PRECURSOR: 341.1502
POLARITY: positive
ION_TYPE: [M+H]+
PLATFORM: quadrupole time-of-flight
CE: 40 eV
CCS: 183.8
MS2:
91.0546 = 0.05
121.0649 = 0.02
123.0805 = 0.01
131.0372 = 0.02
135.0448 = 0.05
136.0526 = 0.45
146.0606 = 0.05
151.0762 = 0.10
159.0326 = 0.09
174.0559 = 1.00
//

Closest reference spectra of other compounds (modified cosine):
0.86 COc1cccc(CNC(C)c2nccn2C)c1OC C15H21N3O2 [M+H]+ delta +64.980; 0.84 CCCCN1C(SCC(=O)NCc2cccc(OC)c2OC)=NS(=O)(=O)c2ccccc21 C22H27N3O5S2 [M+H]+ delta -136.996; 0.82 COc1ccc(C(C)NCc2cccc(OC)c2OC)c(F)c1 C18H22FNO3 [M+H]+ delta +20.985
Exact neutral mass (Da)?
340.1423
Elemental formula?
C19H20N2O4
Determine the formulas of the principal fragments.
174.0559 C10H8NO2+, 159.0326 C9H5NO2+, 151.0762 C9H11O2+, 146.0606 C9H8NO+, 136.0526 C8H8O2+
Functional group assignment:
amide; methoxy; benzene ring; indole
Proposed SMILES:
COc1ccc2[nH]cc(C(=O)NCc3cccc(OC)c3OC)c2c1
Library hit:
N-[(2,3-dimethoxyphenyl)methyl]-5-methoxy-1H-indole-3-carboxamide
